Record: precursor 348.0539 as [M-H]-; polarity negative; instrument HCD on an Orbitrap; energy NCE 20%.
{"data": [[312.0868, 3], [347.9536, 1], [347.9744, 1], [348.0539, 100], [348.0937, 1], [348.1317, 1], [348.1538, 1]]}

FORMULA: C19H12ClN3O2
